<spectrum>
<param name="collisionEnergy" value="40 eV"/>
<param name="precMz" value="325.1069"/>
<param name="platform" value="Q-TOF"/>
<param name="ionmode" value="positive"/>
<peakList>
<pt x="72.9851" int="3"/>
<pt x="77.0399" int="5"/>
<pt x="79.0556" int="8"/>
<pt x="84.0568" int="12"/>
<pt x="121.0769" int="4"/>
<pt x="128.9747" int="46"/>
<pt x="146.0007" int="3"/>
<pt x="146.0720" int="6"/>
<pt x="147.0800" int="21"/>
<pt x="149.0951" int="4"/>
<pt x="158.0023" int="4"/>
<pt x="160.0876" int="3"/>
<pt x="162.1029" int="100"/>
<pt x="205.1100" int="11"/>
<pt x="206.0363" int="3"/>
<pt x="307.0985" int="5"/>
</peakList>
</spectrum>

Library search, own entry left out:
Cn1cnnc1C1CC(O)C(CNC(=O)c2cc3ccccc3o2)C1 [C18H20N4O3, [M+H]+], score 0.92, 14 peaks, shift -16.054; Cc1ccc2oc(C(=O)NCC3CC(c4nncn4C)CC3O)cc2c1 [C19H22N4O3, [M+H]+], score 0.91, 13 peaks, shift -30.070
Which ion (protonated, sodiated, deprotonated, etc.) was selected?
[M+H]+
Which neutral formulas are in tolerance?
C11H17F5O5 (0.0 ppm), C14H17ClN4O3 (+2.2 ppm), C12H14ClFN8 (-5.5 ppm); 71 CHNOPSFCl formulas within 10 ppm
Molecular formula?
C14H17ClN4O3
Write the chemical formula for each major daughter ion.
307.0985 C14H16ClN4O2+; 162.1029 C9H12N3+; 158.0023 C6H5ClNO2+; 146.0720 C8H8N3+; 128.9747 C5H2ClO2+; 84.0568 C3H6N3+; 79.0556 C6H7+; 77.0399 C6H5+
Give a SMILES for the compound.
Cn1cnnc1C1CC(O)C(CNC(=O)c2ccc(Cl)o2)C1
